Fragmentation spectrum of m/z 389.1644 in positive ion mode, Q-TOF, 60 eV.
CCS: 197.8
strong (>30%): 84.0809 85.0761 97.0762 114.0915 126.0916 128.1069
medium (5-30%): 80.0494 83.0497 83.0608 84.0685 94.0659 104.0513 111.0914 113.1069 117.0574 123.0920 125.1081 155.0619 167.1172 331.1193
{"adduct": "[M+H]+", "formula": "C19H24N4O3S", "groups": "tertiary amine; sulfonamide; benzene ring; piperazine; pyrimidine", "smiles": "O=S(=O)(c1cnc(-c2ccccc2)nc1)N1CCN(C2CCOCC2)CC1"}
